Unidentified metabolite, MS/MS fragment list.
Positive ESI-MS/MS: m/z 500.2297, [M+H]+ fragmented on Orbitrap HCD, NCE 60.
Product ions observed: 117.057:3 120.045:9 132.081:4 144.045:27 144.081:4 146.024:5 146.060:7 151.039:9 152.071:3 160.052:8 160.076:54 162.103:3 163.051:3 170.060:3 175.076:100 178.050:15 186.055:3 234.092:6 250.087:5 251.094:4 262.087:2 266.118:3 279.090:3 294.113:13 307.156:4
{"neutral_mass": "499.2220", "precursor_ion": "C28H30N5O4+", "fragments": "294.113 C18H16NO3+, 178.050 C9H8NO3+, 175.076 C11H11O2+, 160.076 C10H10NO+, 160.052 C10H8O2+, 146.060 C9H8NO+, 144.045 C9H6NO+, 120.045 C7H6NO+", "formula": "C28H29N5O4", "rdbe": "17", "class": "Piperazines", "groups": "amide, methoxy, aniline nitrogen, urea, benzene ring, pyridine, piperazine", "smiles": "COc1cccc2c1OC1(C)CC2NC(=O)N1c1cccc(C(=O)N2CCN(c3ccccn3)CC2)c1"}
